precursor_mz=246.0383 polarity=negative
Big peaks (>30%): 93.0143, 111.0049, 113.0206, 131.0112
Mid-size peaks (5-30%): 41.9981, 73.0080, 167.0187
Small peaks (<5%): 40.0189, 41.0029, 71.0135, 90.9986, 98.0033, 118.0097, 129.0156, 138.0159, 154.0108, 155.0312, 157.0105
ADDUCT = [M-H]-
FORMULA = C10H8F3NO3
FRAGMENTS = 131.0112 C6H2F3-, 113.0206 C6H3F2-, 111.0049 C6HF2-, 93.0143 C6H2F-, 41.9981 CNO-
SMILES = CC(NC(=O)c1ccc(F)c(F)c1F)C(=O)O
INSTRUMENT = Orbitrap ID-X
COLLISION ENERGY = NCE 60
